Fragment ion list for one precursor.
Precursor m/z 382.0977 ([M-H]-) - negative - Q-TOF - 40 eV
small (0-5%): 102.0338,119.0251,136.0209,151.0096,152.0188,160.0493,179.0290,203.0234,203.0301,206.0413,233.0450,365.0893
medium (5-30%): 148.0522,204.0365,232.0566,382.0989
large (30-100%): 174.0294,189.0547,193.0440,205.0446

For [M-H]- the neutral molecule weighs 382.0977 + 1.0073 = 383.1050.
formula_candidates=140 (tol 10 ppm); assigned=C18H17N5O3S; error=-0.6 ppm; rdbe=13
Consistent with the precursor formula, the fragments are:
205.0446 C10H9N2OS-, loss of C8H7N3O2
193.0440 C9H9N2OS-, loss of C9H7N3O2
174.0294 C8H4N3O2-, loss of C10H12N2OS
148.0522 C7H6N3O-, loss of C11H10N2O2S
What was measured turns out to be COc1cc(-c2noc(CCc3nc(=O)c4c(C)c(C)sc4[nH]3)n2)ccn1, i.e. C18H17N5O3S.
